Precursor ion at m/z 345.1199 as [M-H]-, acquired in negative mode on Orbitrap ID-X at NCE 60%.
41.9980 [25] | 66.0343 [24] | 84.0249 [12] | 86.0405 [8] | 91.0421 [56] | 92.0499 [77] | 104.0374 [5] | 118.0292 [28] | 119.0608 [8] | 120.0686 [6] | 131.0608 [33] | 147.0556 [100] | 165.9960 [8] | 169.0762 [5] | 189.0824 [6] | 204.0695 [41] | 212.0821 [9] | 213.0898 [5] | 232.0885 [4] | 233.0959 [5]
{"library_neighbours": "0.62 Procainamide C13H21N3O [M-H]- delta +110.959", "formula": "C14H20F2N4O2S", "fragments": "147.0556 C8H7N2O-; 131.0608 C8H7N2-; 119.0608 C7H7N2-; 118.0292 C7H4NO-; 92.0499 C6H6N-; 84.0249 C4H3FN-; 66.0343 C4H4N-; 41.9980 CNO-", "diagnostic_ions": "41.9980 = cyanate", "smiles": "CN=S(=O)(c1ccc(NC(=O)N2CCC(F)(F)C2)cc1)N(C)C"}
